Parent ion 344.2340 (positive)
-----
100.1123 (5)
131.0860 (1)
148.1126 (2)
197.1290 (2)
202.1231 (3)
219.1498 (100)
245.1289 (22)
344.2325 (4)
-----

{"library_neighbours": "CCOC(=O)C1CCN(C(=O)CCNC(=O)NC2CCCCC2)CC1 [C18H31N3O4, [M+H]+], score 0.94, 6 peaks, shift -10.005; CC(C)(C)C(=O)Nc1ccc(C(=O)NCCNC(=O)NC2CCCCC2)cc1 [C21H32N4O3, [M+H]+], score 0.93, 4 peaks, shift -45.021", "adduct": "[M+H]+", "neutral_mass": "343.2260", "candidate_formulas": "C12H31ClFN7O (+1.3 ppm), C11H31FN7O2P (+1.9 ppm), C20H29N3O2 (+2.2 ppm), C19H34ClNO2 (-3.2 ppm), C17H30F5N (-9.1 ppm); 21 CHNOPSFCl formulas within 10 ppm", "formula": "C20H29N3O2", "fragments": "245.1289 C14H17N2O2+; 219.1498 C13H19N2O+; 202.1231 C13H16NO+; 100.1123 C6H14N+", "smiles": "O=C(NCCC(=O)N1CCCC1c1ccccc1)NC1CCCCC1", "instrument": "Bruker timsTOF Pro 2", "collision_energy": "20 eV", "ccs": "192.2"}
